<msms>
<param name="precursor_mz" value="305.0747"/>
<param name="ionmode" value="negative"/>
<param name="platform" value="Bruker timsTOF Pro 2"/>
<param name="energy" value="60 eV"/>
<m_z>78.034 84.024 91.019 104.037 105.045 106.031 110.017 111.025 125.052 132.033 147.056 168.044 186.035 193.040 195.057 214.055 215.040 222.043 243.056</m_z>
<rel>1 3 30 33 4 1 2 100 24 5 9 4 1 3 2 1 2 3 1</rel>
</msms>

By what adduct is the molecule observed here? [M-H]-. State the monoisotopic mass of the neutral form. 306.0816. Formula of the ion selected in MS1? C15H11F2N2O3-. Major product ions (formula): 147.056 C8H7N2O-; 132.033 C7H4N2O-; 125.052 C6H6FN2-; 111.025 C6H4FO-; 105.045 C6H5N2-; 91.019 C6H3O-. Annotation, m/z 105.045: C6H5N2-. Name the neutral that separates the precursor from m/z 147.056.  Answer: C7H4F2O2. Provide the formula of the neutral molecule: C15H12F2N2O3. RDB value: 10. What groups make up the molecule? amide; phenol; benzene ring; aryl fluoride. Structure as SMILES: c1cc(F)c(NC(C)=O)cc1NC(=O)c1ccc(O)cc1F.
